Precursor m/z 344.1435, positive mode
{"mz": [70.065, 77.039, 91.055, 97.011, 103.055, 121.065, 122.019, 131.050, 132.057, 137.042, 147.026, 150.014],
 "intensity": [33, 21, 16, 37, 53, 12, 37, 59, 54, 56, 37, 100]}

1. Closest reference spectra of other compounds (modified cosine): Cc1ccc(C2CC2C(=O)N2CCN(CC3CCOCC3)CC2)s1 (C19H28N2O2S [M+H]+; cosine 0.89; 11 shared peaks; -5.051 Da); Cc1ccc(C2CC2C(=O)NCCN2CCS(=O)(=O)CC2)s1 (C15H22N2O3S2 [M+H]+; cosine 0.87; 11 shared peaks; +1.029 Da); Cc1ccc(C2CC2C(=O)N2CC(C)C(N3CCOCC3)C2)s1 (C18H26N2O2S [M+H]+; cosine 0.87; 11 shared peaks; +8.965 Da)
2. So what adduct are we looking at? [M+H]+
3. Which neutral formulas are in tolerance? C13H16F3N7O (-1.8 ppm), C18H21N3O2S (+2.3 ppm), C9H20F2N7O3P (+8.4 ppm), C17H20F3NO3 (-9.6 ppm); 60 CHNOPSFCl formulas within 10 ppm
4. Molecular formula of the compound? C18H21N3O2S
5. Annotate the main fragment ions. 137.042 C8H9S+, 132.057 C7H6N3+, 122.019 C7H6S+
6. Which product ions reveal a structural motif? 70.065 = pyrrolinium (proline/pyrrolidine immonium)
7. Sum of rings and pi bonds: 10
8. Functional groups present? amide, pyrrolidine, thiophene
9. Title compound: 5-cyclopropyl-3-{1-[2-(5-methylthiophen-2-yl)cyclopropanecarbonyl]pyrrolidin-2-yl}-1,2,4-oxadiazole
10. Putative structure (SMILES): Cc1ccc(C2CC2C(=O)N2CCCC2c2noc(C3CC3)n2)s1
11. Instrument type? Bruker timsTOF Pro 2
12. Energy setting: 60 eV
13. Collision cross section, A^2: 184.2
